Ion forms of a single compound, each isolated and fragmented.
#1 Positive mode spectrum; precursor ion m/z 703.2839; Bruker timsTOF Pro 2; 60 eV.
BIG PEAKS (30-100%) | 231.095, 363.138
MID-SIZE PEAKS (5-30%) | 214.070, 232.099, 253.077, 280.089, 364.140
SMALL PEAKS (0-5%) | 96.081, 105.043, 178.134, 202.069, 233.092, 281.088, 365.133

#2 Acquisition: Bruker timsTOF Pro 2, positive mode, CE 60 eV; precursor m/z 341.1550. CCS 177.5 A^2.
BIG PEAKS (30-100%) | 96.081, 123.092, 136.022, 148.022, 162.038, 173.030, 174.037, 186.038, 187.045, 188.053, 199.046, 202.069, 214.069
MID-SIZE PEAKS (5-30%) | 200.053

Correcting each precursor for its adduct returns 340.1473 from 703.2839 as [2M+Na]+; 340.1477 from 341.1550 as [M+H]+.
{"formula": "C17H20N6S", "fragments": "from the [2M+Na]+ precursor, 253.077 C13H14N2NaS+, 231.095 C13H15N2S+, 202.069 C12H12NS+", "name": "2-{1-[(1-cyclopropyl-1H-1,2,3,4-tetrazol-5-yl)methyl]piperidin-2-yl}-1,3-benzothiazole", "smiles": "C1CCCN(Cc2nnnn2C2CC2)C1c1nc2ccccc2s1"}
